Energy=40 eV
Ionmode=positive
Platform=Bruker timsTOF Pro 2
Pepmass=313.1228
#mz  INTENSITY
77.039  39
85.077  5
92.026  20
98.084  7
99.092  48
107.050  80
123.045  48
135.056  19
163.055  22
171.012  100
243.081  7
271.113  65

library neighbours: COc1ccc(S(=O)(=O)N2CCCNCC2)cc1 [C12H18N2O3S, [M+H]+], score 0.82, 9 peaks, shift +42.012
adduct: [M+H]+
candidate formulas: C13H25ClO4S (-2.2 ppm), C12H14F2N6O2 (+2.9 ppm), C14H20N2O4S (+3.7 ppm), C12H23ClFN2O2P (-4.6 ppm); 50 CHNOPSFCl formulas within 10 ppm
formula: C14H20N2O4S
fragments: 271.113 C12H19N2O3S+, 171.012 C7H7O3S+, 107.050 C7H7O+, 99.092 C5H11N2+, 77.039 C6H5+
groups: amide, methoxy, sulfonamide, benzene ring
smiles: COc1ccc(S(=O)(=O)N2CCCN(C(C)=O)CC2)cc1
name: 1-[4-(4-methoxybenzenesulfonyl)-1,4-diazepan-1-yl]ethan-1-one
